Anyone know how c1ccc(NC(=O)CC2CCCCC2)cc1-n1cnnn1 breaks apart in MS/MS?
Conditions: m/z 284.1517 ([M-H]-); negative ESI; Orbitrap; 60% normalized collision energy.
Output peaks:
productMz = 41.0140 y = 0.09
productMz = 90.0344 y = 0.25
productMz = 91.0295 y = 0.03
productMz = 104.0375 y = 0.17
productMz = 117.0452 y = 0.06
productMz = 131.0483 y = 1.00
productMz = 132.0561 y = 0.73
productMz = 158.0353 y = 0.12
productMz = 172.0511 y = 0.03
